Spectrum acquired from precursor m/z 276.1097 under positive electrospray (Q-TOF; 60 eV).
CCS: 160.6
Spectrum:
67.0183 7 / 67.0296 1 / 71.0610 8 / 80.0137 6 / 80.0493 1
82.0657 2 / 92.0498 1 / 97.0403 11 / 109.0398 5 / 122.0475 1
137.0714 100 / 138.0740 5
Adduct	[M+H]+
Neutral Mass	275.1018
Precursor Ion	C12H14N5O3+
Fragments	137.0714 C7H9N2O+; 109.0398 C5H5N2O+; 97.0403 C4H5N2O+; 80.0137 C4H2NO+
Formula	C12H13N5O3
Rdbe	9
Groups	aniline nitrogen, nitro, pyridine, pyrazole
Smiles	N(Cc1cc2n(n1)CCCO2)c1ncccc1[N+](=O)[O-]
